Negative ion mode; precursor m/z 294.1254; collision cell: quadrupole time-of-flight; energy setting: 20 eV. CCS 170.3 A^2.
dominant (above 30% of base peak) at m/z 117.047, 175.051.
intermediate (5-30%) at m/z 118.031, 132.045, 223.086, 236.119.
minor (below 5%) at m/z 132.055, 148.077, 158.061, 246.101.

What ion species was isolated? [M-H]-. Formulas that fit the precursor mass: C17H17N3O2 (+2.0 ppm), C9H18F5N3O2 (+2.6 ppm), C16H22ClNO2 (-4.2 ppm), C12H18ClN7 (+4.9 ppm), C12H17F4N3O (+6.4 ppm); 22 CHNOPSFCl formulas within 10 ppm. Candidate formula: C17H17N3O2. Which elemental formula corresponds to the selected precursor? C17H16N3O2-. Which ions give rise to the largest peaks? 236.119 C15H14N3-, 175.051 C9H7N2O2-, 132.045 C8H6NO-, 118.031 C7H4NO-, 117.047 C7H5N2-. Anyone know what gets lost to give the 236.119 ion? C2H2O2. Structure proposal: CNC(=O)COc1ccccc1CNc1ccc(C#N)cc1. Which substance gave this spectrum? 2-(2-{[(4-cyanophenyl)amino]methyl}phenoxy)-N-methylacetamide.
